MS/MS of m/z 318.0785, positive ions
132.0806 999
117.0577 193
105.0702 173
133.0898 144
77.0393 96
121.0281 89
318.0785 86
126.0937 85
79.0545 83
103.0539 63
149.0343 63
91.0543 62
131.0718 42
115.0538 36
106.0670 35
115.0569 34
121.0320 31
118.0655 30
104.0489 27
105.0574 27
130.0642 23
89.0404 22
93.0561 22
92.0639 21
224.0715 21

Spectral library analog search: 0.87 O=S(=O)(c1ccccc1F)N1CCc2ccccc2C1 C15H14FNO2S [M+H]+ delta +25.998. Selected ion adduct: [M+H]+. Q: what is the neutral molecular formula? C16H15NO4S. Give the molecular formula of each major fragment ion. 133.0898 C9H11N+, 132.0806 C9H10N+, 121.0281 C7H5O2+, 115.0538 C9H7+, 91.0543 C7H7+, 79.0545 C6H7+, 77.0393 C6H5+. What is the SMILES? c1(C(=O)O)cccc(S(=O)(=O)N(CC=C)c2ccccc2)c1. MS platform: Bruker timsTOF Pro 2. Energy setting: 20/40/60 eV combined. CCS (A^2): 174.2.
